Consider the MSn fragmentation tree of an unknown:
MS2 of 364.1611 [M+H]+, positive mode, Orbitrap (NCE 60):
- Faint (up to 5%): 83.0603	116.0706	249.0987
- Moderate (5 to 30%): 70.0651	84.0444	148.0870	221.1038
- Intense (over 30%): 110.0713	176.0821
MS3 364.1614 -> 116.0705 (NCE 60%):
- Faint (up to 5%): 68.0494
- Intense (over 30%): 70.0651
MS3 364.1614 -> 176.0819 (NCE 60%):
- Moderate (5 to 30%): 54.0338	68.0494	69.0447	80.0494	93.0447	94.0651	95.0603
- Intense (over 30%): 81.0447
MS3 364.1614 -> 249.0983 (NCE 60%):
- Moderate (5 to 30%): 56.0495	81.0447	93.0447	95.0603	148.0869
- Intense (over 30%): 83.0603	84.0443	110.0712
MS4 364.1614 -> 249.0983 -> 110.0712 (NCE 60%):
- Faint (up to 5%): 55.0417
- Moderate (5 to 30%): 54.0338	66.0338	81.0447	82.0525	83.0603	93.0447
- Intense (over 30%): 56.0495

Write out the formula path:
C16H22N5O5+ -(C11H12N4O3)-> C5H10NO2+
C16H22N5O5+ -(C7H12N2O4)-> C9H10N3O+
C16H22N5O5+ -(C5H9NO2)-> C11H13N4O3+ -(C6H5NO3)-> C5H8N3+
What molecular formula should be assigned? C16H21N5O5. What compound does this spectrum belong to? Pglu-his-pro. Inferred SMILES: O=C1CCC(C(=O)NC(Cc2cnc[nH]2)C(=O)N2CCCC2C(=O)O)N1.
